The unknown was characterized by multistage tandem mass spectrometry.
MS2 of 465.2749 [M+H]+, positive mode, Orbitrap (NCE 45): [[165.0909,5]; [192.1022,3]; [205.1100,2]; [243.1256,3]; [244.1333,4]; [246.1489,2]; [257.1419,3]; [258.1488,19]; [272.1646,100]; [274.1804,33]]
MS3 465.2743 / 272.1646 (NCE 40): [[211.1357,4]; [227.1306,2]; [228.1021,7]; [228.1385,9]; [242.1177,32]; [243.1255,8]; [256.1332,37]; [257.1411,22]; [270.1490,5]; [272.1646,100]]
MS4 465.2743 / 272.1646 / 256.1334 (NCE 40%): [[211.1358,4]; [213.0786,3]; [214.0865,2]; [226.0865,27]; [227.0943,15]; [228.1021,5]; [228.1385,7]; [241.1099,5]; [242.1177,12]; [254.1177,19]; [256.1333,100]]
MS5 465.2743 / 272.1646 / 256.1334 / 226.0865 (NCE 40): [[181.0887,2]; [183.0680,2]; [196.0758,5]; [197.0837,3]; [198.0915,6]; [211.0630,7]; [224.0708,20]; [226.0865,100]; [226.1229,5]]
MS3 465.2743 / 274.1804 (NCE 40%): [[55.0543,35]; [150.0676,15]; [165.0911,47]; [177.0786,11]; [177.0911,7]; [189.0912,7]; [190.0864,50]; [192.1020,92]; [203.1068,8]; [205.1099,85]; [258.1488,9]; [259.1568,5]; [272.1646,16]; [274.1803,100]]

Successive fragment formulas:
C28H37N2O4+, minus C11H15NO2 gives C17H22NO2+, minus CH4 gives C16H18NO2+, minus C2H6 gives C14H12NO2+
C28H37N2O4+, minus C11H13NO2 gives C17H24NO2+
1. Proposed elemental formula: C28H36N2O4
2. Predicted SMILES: CCC1CN2CCc3cc(OC)c(OC)cc3C2CC1CC1=NCCc2cc(O)c(OC)cc21
3. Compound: Psychotrine
